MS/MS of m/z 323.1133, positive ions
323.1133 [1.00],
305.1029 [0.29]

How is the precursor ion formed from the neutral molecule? [M+H]+. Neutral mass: 322.1066. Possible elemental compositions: C9H18N6O5S (+0.3 ppm), C11H21F3O5S (-0.5 ppm), C17H14N4O3 (-1.8 ppm), C17H17ClF2N2 (+3.7 ppm); 33 CHNOPSFCl formulas within 5 ppm. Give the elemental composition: C17H14N4O3. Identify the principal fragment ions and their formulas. 305.1029 C17H13N4O2+. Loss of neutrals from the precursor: H2O (water) to 305.1029. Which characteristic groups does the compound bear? carboxylic acid; phenol; aniline nitrogen; benzene ring; pyrimidine. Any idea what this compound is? 4-anilinopyrimidine 8c. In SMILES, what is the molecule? O=C(O)c1ccccc1Nc1ccnc(Nc2cccc(O)c2)n1. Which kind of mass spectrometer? Orbitrap ID-X. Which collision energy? 20% (normalized).
